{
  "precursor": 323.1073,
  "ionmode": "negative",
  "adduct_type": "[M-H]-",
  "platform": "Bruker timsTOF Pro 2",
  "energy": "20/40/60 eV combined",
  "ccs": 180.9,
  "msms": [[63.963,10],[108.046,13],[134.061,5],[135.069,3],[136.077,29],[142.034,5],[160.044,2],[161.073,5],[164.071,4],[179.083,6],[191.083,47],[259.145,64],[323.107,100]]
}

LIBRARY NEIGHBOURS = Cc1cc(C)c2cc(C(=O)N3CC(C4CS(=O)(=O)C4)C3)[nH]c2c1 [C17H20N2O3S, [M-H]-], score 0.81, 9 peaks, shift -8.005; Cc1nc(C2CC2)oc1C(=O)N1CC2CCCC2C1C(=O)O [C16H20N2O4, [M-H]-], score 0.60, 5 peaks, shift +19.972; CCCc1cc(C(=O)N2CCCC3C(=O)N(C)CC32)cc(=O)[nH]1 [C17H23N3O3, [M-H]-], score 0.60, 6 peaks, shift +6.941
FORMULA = C15H20N2O4S
FRAGMENTS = 259.145 C15H19N2O2-; 191.083 C10H11N2O2-; 179.083 C9H11N2O2-; 161.073 C9H9N2O-; 136.077 C8H10NO-; 134.061 C8H8NO-; 108.046 C6H6NO-; 63.963 O2S-
RDBE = 7
NAME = 3-[1-(6-ethyl-2-hydroxy-5-methylpyridine-3-carbonyl)azetidin-3-yl]-1lambda6-thietane-1,1-dione
SMILES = CCc1nc(O)c(C(=O)N2CC(C3CS(=O)(=O)C3)C2)cc1C
